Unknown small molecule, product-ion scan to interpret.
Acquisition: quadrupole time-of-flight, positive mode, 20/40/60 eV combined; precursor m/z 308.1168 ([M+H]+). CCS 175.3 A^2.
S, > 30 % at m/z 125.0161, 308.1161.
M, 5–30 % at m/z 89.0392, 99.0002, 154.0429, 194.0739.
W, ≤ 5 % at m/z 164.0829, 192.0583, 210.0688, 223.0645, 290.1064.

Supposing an [M+H]+ ion, M works out to 308.1168 - 1.0073 = 307.1095 Da.
formula_candidates=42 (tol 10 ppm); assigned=C15H18ClN3O2; error=+2.5 ppm; rdbe=8
Explained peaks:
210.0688 C11H13ClNO+, loss of C4H6N2O
194.0739 C11H13ClN+, loss of C4H6N2O2
154.0429 C8H9ClN+, loss of C7H10N2O2
125.0161 C7H6Cl+, loss of C8H13N3O2; chlorobenzyl
89.0392 C7H5+, loss of C8H14ClN3O2
These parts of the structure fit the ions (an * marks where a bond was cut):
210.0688 *C1CN(Cc2cccc(Cl)c2)CC1O
194.0739 *C1CN(Cc2cccc(Cl)c2)CC1*
125.0161 *Cc1cccc(Cl)c1
89.0392 *Cc1cccc(*)c1
Output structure Cn1cc(OC2CN(Cc3cccc(Cl)c3)CC2O)cn1, formula C15H18ClN3O2.
